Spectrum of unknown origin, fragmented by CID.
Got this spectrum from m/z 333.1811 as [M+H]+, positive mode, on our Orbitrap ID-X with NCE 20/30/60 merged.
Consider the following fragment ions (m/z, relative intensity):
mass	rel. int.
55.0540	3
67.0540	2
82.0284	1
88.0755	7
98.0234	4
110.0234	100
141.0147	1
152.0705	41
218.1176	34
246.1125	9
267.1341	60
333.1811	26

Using [M+H]+, the arithmetic 333.1811 - 1.0073 gives 332.1738 Da for M.
With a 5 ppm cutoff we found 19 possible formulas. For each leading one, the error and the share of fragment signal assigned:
C18H24N2O4 +0.7 ppm, 100%
C11H24N8O2S -1.4 ppm, 83%
C15H25FN2O5 -2.8 ppm, 61%
C13H25ClN6O2 +3.2 ppm, 64%
C12H25N6O3P +3.8 ppm, 77%
Result: C18H24N2O4 explains the most MS/MS signal at +0.7 ppm, RDBE 8.
Assign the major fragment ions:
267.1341 C13H19N2O4+, loss of C5H6
246.1125 C14H16NO3+, loss of morpholine (C4H9NO)
218.1176 C13H16NO2+, loss of C5H9NO2
152.0705 C8H10NO2+, loss of C10H15NO2
88.0755 C4H10NO+, loss of C14H15NO3
So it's CCCC(C(=O)N1CCOCC1)N1C(=O)C2C3C=CC(C3)C2C1=O, which fits C18H24N2O4.
